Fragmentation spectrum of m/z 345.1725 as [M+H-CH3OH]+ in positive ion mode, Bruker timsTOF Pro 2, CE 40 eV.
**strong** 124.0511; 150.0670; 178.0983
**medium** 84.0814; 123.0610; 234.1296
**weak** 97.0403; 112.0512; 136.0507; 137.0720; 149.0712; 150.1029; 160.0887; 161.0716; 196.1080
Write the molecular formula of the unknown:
C22H24N4O2
Propose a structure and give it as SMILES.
COc1cc(-c2ccccc2)ccc1CNC1CCN(c2cnn(C)c2)C1=O
